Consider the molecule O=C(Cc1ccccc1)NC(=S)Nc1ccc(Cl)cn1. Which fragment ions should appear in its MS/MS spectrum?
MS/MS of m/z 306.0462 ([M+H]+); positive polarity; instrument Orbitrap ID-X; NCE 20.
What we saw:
- s, over 30%: 170.9775 [C6H4ClN2S+],188.0041 [C6H7ClN3S+]
- m, 5 to 30%: 136.0753 [C8H10NO+]
- w, up to 5%: 91.0539 [C7H7+],145.9822,306.0453 [C14H13ClN3OS+]
